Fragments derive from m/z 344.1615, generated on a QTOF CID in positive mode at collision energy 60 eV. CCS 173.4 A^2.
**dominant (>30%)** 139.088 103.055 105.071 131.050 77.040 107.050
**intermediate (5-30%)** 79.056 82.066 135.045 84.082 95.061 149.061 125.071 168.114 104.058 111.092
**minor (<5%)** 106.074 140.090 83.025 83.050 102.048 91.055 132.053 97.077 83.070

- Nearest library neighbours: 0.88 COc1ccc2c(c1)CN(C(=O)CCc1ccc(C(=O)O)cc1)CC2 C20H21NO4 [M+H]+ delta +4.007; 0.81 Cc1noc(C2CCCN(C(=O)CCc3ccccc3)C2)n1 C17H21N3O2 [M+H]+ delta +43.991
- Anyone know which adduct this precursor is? [M+H]+
- Molecule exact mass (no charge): 343.1532
- Neutral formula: C18H21N3O4
- Main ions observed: 139.088 C7H11N2O+, 131.050 C9H7O+, 107.050 C7H7O+, 105.071 C8H9+, 103.055 C8H7+, 82.066 C5H8N+, 79.056 C6H7+, 77.040 C6H5+
- Any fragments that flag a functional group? 84.082 = tetrahydropyridinium (piperidine type), 77.040 = phenyl
- Any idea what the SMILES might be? Cc1noc(C2CCCN(C(=O)CCc3ccc(C(=O)O)cc3)C2)n1
